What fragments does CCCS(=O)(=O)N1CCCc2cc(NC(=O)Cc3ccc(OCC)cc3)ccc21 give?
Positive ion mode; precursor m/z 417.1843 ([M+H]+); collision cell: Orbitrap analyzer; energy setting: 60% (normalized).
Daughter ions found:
mz,intensity,formula
147.091,100,C9H11N2+
107.049,15,C7H7O+
130.065,15,C9H8N+
187.087,12,C11H11N2O+
135.080,11,C9H11O+
132.068,11,
145.076,3,C9H9N2+
148.099,3,C9H12N2+
